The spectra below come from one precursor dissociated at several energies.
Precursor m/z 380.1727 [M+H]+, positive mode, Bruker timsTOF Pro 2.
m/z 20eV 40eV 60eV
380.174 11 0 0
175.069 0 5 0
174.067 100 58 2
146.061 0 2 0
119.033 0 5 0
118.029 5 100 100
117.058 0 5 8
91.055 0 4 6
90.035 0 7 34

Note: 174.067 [C9H8N3O+] is the top peak at low CE, replaced by 118.029 [C7H4NO+] once the energy is high.
FRAGMENTS: 174.067 C9H8N3O+; 118.029 C7H4NO+; 90.035 C6H4N+
FORMULA: C20H21N5O3
SMILES: CCn1nnc2cc(C(=O)N3CC(C(=O)N(C)C)Oc4ccccc43)ccc21
